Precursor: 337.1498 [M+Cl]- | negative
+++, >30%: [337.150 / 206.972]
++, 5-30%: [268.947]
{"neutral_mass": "302.1806", "candidate_formulas": "C15H24F2N2O2 (-0.6 ppm), C10H25ClF2N6 (+2.2 ppm), C16H28FO2P (-2.3 ppm), C17H28ClFO (-2.9 ppm); 11 CHNOPSFCl formulas within 5 ppm", "formula": "C15H24F2N2O2", "instrument": "Orbitrap ID-X", "collision_energy": "15% (normalized)"}
